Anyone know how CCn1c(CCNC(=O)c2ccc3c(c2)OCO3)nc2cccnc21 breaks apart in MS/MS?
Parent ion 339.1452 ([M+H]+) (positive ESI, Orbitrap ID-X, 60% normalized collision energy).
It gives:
strong (>30%): 146.071 [C8H8N3+] 149.023 [C8H5O3+] 174.102 [C10H12N3+] | medium (5-30%): 121.028 [C7H5O2+] | weak (<5%): 65.038 [C5H5+] 139.039
